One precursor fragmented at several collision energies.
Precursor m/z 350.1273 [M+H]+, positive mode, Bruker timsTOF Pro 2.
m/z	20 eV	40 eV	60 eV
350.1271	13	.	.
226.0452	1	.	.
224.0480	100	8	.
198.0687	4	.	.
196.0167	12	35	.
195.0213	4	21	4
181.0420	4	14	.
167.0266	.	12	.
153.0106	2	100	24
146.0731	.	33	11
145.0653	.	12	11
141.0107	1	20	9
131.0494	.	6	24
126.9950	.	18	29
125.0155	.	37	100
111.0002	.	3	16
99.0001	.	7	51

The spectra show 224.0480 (C11H11ClNO2+) as the strongest signal at low energy, with 125.0155 (C7H6Cl+) taking its place at high energy.
FRAGMENTS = 224.0480 C11H11ClNO2+; 196.0167 C9H7ClNO2+; 195.0213 C10H8ClO2+; 181.0420 C10H10ClO+; 167.0266 C9H8ClO+; 153.0106 C8H6ClO+; 145.0653 C10H9O+; 141.0107 C7H6ClO+
FORMULA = C17H20ClN3O3
SMILES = CCc1onc(C)c1NC(=O)N1CCC(Oc2ccccc2Cl)C1
